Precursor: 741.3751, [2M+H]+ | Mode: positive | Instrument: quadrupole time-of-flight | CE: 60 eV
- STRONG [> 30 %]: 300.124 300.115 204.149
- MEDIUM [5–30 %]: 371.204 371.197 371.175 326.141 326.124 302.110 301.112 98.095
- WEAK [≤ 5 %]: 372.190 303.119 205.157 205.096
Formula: C20H26N4OS
Fragments: 300.115 C16H18N3OS+, 204.149 C12H18N3+, 98.095 C6H12N+
Smiles: CCN1CCN(c2ccc(CNC(=O)c3ccc(SC)cc3)cn2)CC1
